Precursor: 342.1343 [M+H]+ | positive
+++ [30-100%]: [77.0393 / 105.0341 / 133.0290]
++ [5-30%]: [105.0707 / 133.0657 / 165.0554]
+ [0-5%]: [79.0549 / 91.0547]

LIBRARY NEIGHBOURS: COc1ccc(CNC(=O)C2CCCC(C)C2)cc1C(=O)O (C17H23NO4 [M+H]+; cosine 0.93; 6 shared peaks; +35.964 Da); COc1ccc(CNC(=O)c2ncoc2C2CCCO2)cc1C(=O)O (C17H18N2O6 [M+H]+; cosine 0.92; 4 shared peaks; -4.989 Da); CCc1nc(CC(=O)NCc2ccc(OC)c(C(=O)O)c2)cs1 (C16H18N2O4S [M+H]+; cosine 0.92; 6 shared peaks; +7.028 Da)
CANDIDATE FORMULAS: C19H19NO5 (+2.1 ppm), C12H17ClFN9 (-2.7 ppm), C9H17F6N5O2 (-4.8 ppm), C13H20N5O4P (+5.1 ppm), C18H20N3O2P (-6.7 ppm); 59 CHNOPSFCl formulas within 10 ppm
FORMULA: C19H19NO5
FRAGMENTS: 133.0290 C8H5O2+, 105.0341 C7H5O+, 77.0393 C6H5+
GROUPS: carboxylic acid; amide; methoxy; benzene ring
SMILES: COc1ccc(CNC(=O)C2CCOc3ccccc32)cc1C(=O)O
INSTRUMENT: Bruker timsTOF Pro 2
COLLISION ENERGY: 60 eV
CCS: 180.9
